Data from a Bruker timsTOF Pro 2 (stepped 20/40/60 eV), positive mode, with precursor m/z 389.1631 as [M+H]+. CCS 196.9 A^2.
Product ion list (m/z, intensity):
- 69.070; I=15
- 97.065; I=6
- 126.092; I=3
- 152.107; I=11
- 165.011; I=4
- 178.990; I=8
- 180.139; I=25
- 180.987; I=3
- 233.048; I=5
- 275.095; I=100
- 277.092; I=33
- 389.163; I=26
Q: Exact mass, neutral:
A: 388.1554
Q: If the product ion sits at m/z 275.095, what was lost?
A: C6H10O2
Q: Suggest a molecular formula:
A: C21H25ClN2O3
Q: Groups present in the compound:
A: amide, benzene ring, pyrrolidine, furan, aryl chloride
Q: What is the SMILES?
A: CN(CC1CCCN1C(=O)C1(C)CCC1)C(=O)c1cc2cccc(Cl)c2o1
